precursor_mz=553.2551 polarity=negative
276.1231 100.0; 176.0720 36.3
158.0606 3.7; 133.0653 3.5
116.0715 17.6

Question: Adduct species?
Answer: [2M-H]-
Question: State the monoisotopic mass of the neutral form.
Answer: 277.1314
Question: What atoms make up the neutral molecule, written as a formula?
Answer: C15H19NO4
Question: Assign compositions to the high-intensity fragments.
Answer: 276.1231 C15H18NO4-; 176.0720 C10H10NO2-; 158.0606 C10H8NO-; 133.0653 C9H9O-; 116.0715 C5H10NO2-
Question: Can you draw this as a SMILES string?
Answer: c1cccc2c1OCC(C(=O)NC(C)C(C)C(=O)O)C2
Question: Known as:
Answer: 3-[(3,4-dihydro-2H-1-benzopyran-3-yl)formamido]-2-methylbutanoic acid
Question: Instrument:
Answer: Bruker timsTOF Pro 2
Question: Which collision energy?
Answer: 40 eV
Question: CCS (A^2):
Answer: 230.0
